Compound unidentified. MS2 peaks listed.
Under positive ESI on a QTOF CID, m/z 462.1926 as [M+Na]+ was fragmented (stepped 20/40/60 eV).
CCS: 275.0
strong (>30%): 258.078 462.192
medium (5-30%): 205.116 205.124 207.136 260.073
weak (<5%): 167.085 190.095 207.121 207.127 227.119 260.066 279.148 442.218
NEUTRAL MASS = 439.2029
PRECURSOR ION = C22H33NNaO6S+
FRAGMENTS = 258.078 C9H17NNaO4S+
FORMULA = C22H33NO6S
GROUPS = ester; amide; phenol; benzene ring
SMILES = CCN(C(=O)C(C)OC(=O)c1cc(C(C)C)cc(C(C)C)c1O)C1CCS(=O)(=O)C1
NAME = 1-[(1,1-dioxo-1lambda6-thiolan-3-yl)(ethyl)carbamoyl]ethyl 2-hydroxy-3,5-bis(propan-2-yl)benzoate
